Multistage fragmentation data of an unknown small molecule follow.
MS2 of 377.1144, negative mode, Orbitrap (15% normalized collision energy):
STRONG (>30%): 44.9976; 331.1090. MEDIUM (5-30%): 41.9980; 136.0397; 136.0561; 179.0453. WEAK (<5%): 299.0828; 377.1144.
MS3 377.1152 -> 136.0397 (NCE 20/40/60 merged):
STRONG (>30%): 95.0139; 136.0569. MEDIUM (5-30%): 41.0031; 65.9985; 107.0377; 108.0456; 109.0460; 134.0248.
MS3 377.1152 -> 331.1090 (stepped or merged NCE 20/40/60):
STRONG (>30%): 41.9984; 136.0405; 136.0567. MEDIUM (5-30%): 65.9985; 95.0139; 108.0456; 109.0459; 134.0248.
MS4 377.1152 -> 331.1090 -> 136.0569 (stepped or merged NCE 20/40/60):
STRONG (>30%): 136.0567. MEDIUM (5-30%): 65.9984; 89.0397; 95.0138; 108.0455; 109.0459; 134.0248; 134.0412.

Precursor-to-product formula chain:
C18H18FN2O6- -(C11H12FNO4)-> C7H6NO2-
C18H18FN2O6- -(CH2O2)-> C17H16FN2O4- -(C9H9NO4)-> C8H7FN-
1. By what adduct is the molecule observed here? [M+HCOO]-
2. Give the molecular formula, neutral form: C17H17FN2O4
3. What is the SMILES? COC(CNC(=O)Nc1ccc2c(c1)OCO2)c1cccc(F)c1
